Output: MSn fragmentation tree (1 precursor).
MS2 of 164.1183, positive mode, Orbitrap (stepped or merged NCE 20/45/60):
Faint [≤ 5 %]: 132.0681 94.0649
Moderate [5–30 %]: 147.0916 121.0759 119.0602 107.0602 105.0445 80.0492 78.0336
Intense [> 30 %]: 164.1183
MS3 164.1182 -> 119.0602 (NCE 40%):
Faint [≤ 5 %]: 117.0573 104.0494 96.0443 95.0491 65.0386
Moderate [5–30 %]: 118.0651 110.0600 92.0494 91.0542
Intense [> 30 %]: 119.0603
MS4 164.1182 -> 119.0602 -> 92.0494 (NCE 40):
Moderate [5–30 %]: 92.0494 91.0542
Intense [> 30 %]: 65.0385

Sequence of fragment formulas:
C9H14N3+ -(C2H7N)-> C7H7N2+ -(CHN)-> C6H6N+
Adduct	[M+H]+
Formula	C9H13N3
Smiles	NC1CCN(c2cccnc2)C1
Name	1-(pyridin-3-yl)pyrrolidin-3-amine
